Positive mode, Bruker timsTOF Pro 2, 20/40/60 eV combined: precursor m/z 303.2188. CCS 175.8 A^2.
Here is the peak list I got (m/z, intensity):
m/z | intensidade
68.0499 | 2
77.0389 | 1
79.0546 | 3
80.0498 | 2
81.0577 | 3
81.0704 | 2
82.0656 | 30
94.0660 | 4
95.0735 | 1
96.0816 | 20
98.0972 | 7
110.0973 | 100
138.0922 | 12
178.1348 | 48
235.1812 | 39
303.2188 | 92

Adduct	[M+H]+
Neutral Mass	302.2107
Precursor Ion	C17H27N4O+
Fragments	235.1812 C14H23N2O+; 178.1348 C10H16N3+; 110.0973 C7H12N+
Formula	C17H26N4O
Rdbe	7
Groups	tertiary amine, piperidine, pyrazole
Smiles	C1CCN(Cc2ncc(C(C)(C)C)o2)C(Cn2cccn2)C1
Name	1-[(5-tert-butyl-1,3-oxazol-2-yl)methyl]-2-[(1H-pyrazol-1-yl)methyl]piperidine
